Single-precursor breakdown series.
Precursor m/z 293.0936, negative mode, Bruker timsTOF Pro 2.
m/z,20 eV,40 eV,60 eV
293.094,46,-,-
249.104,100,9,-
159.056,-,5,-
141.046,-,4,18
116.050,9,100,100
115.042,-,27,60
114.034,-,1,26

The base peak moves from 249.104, C16H13N2O-, at the lowest energy to 116.050, C8H6N-, at the highest.
adduct: [M-H]-
fragments: 249.104 C16H13N2O-, 141.046 C9H5N2-, 116.050 C8H6N-, 115.042 C8H5N-, 114.034 C8H4N-
formula: C17H14N2O3
smiles: O=C(O)c1cccc(CNC(=O)c2ccc3[nH]ccc3c2)c1
name: 3-{[(1H-indol-5-yl)formamido]methyl}benzoic acid
